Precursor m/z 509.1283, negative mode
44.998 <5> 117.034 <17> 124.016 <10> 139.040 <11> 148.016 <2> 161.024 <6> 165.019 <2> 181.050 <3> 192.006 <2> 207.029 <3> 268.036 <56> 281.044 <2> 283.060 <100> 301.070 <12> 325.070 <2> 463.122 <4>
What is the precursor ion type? [M+HCOO]-. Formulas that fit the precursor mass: C18H25F5O6S (+1.9 ppm), C19H19ClF2N8O2 (+2.9 ppm), C14H24F4N6O3S2 (+2.9 ppm), C22H24O11 (-3.8 ppm); 179 CHNOPSFCl formulas within 5 ppm. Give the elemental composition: C22H24O11. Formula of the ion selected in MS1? C23H25O13-. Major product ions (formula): 301.070 C16H13O6-, 283.060 C16H11O5-, 268.036 C15H8O5-, 139.040 C7H7O3-, 117.034 C8H5O-. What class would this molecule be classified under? Organic oxygen compounds > Organooxygen compounds > Carbohydrates and carbohydrate conjugates. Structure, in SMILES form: COc1cc(O)c2c(=O)cc(C3(O)C=CC(OC4OC(CO)C(O)C(O)C4O)C=C3)oc2c1. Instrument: Orbitrap ID-X. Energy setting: merged NCE 15/20/60.
